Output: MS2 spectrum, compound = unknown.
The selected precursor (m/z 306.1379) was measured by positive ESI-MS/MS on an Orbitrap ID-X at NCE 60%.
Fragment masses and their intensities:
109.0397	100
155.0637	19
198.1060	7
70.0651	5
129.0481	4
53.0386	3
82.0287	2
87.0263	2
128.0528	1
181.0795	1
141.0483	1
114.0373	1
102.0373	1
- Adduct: [M+H]+
- What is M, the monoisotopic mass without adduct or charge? 305.1310
- Precursor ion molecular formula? C14H20N5OS+
- Top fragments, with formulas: 198.1060 C9H16N3S+; 155.0637 C7H11N2S+; 109.0397 C5H5N2O+
- Formula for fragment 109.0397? C5H5N2O+
- What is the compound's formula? C14H19N5OS
- Double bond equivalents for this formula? 8
- Structure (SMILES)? Cc1nc(N2CCN(C(=O)c3cn[nH]c3C)CC2)sc1C
